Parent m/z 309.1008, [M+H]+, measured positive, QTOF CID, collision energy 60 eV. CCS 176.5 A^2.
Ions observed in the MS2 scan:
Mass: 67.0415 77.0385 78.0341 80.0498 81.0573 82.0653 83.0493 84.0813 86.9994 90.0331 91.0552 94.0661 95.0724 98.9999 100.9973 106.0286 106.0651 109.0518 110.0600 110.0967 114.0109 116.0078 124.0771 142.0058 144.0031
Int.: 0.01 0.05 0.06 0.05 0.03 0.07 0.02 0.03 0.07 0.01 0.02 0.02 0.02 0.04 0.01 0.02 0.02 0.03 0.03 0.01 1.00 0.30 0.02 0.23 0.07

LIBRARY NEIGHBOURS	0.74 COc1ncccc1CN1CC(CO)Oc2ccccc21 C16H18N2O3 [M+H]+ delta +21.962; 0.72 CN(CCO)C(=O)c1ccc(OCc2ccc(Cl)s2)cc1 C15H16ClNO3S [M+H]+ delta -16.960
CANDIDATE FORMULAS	C15H17ClN2O3 (+2.4 ppm), C10H17ClF4N2O2 (+6.7 ppm), C12H21ClN2O3S (-8.5 ppm); 56 CHNOPSFCl formulas within 10 ppm
FORMULA	C15H17ClN2O3
FRAGMENTS	142.0058 C6H5ClNO+, 114.0109 C5H5ClN+, 82.0653 C5H8N+
RDBE	8
SMILES	CCc1noc(CC)c1CC(=O)Nc1cccc(Cl)c1O
